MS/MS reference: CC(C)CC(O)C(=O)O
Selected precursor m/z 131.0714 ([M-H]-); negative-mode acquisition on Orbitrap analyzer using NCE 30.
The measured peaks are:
Peak m/z	rel_int	annotation
69.0341	14	C4H5O-
85.0654	100	C5H9O-
113.0603	2	C6H9O2-
131.0709	16	C6H11O3-
